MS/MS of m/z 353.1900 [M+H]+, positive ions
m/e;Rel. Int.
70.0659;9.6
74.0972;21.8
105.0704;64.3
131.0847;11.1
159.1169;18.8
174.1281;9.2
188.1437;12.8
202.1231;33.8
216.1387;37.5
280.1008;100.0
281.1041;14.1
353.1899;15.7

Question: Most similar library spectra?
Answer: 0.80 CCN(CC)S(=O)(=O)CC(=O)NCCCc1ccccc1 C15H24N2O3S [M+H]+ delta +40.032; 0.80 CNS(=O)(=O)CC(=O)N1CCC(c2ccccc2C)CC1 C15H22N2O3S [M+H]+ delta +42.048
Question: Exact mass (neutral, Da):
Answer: 352.1821
Question: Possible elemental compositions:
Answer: C16H22F2N6O (+1.2 ppm), C18H28N2O3S (+1.9 ppm), C19H21FN6 (+4.4 ppm); 46 CHNOPSFCl formulas within 10 ppm
Question: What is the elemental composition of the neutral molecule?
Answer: C18H28N2O3S
Question: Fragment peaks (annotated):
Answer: 280.1008 C14H18NO3S+; 216.1387 C14H18NO+; 202.1231 C13H16NO+; 188.1437 C13H18N+; 159.1169 C12H15+; 131.0847 C10H11+; 105.0704 C8H9+; 74.0972 C4H12N+
Question: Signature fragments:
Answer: 70.0659 = pyrrolinium (proline/pyrrolidine immonium)
Question: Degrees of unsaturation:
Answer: 6
Question: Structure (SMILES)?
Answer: CCN(CC)S(=O)(=O)CC(=O)N1CCCC1Cc1ccc(C)cc1
Question: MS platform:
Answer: Bruker timsTOF Pro 2
Question: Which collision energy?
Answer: 20/40/60 eV combined
Question: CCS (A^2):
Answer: 183.4
